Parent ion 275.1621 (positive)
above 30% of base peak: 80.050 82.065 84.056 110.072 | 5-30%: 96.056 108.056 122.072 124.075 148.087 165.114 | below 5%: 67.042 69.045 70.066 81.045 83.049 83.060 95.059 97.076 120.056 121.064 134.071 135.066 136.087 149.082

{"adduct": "[M+H]+", "neutral_mass": "274.1542", "formula": "C13H18N6O", "smiles": "c1c[nH]c(N2CCN(Cc3noc(C4CC4)n3)CC2)n1", "instrument": "Bruker timsTOF Pro 2", "collision_energy": "40 eV", "ccs": "164.6"}
